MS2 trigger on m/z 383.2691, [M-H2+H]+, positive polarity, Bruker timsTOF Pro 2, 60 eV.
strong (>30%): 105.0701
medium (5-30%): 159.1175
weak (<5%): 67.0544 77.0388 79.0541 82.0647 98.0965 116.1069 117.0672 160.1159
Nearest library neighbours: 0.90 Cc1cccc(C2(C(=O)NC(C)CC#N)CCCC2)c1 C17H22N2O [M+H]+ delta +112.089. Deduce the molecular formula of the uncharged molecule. C24H36N2O2. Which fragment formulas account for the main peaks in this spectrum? 159.1175 C12H15+; 105.0701 C8H9+; 98.0965 C6H12N+; 67.0544 C5H7+. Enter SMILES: Cc1ccccc1C1(C(=O)N2CCC(OCCN3CCCC3)CC2)CCCC1.
